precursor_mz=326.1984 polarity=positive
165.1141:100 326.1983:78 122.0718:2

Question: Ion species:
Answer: [M+H]+
Question: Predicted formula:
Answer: C18H23N5O
Question: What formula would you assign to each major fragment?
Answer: 165.1141 C8H13N4+
Question: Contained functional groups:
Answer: amide; tertiary amine; benzene ring; piperidine
Question: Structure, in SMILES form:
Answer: CC1Cc2ccccc2N1C(=O)CN1CCC(c2nnc[nH]2)CC1
Question: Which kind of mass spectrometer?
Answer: Bruker timsTOF Pro 2
Question: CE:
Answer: 20 eV
Question: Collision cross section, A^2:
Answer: 184.9
